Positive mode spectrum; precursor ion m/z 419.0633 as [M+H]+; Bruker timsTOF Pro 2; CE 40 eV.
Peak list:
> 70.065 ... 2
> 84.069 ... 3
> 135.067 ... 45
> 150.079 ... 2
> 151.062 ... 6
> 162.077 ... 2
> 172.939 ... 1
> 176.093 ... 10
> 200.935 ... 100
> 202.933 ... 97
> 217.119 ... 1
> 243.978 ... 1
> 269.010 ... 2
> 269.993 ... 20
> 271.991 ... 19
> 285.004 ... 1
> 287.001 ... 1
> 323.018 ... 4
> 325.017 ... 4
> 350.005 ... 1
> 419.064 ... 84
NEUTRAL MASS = 418.0553
PRECURSOR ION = C17H17BrFN6O+
FORMULA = C17H16BrFN6O
SMILES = Cc1nnc2ccc(N3CCN(C(=O)c4ccc(Br)cc4F)CC3)nn12
